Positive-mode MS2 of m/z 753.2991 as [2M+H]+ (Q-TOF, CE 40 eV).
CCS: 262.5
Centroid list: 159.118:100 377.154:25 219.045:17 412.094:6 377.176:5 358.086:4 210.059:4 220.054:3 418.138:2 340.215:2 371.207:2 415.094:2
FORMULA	C19H24N2O4S
FRAGMENTS	159.118 C12H15+
RDBE	9
NAME	5-(dimethylsulfamoyl)-N-[1-(3-methylphenyl)cyclopentyl]furan-3-carboxamide
SMILES	Cc1cccc(C2(NC(=O)c3coc(S(=O)(=O)N(C)C)c3)CCCC2)c1
